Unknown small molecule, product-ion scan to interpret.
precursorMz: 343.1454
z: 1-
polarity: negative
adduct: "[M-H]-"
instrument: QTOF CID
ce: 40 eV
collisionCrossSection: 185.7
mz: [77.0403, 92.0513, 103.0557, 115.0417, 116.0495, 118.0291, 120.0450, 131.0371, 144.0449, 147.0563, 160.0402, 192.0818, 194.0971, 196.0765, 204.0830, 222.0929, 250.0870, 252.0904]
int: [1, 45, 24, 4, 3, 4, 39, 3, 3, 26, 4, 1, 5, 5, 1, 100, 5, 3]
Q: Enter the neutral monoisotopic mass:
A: 344.1525
Q: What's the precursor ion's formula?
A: C22H19N2O2-
Q: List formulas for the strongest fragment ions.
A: 222.0929 C15H12NO-; 120.0450 C7H6NO-; 92.0513 C6H6N-
Q: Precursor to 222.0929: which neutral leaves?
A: C7H7NO
Q: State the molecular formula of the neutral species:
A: C22H20N2O2
Q: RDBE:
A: 14
Q: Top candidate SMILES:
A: c1(CC(NC(=O)c2ccccc2)C(=O)Nc2ccccc2)ccccc1
